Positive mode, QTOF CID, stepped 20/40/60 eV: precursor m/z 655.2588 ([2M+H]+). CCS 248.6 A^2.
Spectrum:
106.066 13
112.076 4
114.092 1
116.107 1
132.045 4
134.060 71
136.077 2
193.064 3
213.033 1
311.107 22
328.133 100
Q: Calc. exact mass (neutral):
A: 327.1253
Q: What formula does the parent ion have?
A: C28H43N6O8S2+
Q: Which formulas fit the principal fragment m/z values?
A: 134.060 C8H8NO+; 132.045 C8H6NO+; 112.076 C6H10NO+; 106.066 C7H8N+
Q: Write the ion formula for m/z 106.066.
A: C7H8N+
Q: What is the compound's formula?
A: C14H21N3O4S
Q: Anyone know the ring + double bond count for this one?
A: 6
Q: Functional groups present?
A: amide; sulfonamide; benzene ring; morpholine
Q: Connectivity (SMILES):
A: CC1CN(S(=O)(=O)NCc2ccc(C(N)=O)cc2)CC(C)O1
